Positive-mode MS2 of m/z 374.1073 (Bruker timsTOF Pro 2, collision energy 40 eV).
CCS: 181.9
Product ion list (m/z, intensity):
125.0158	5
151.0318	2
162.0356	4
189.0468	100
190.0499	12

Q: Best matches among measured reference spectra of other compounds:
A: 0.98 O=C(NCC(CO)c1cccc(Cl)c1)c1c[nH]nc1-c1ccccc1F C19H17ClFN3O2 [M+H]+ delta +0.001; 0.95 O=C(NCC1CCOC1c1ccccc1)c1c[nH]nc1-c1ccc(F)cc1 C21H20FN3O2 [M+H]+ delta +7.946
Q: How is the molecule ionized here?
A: [M+H]+
Q: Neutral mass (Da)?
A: 373.0993
Q: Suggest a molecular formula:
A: C19H17ClFN3O2
Q: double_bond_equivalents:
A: 12
Q: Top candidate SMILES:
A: O=C(NCC(CO)c1ccc(Cl)cc1)c1c[nH]nc1-c1ccccc1F
